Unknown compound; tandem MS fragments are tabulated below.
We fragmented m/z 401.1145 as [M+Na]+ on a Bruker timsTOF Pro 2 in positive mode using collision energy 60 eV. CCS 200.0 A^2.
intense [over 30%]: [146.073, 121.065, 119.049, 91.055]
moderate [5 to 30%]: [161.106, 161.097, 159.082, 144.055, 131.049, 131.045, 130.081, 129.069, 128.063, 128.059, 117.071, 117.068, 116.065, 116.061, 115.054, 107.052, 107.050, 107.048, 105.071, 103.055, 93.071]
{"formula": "C18H22N2O5S", "groups": "amide; methoxy; sulfonamide; benzene ring; furan", "smiles": "COc1ccc(C(NC(=O)c2ccc(CNS(C)(=O)=O)o2)C2CC2)cc1"}
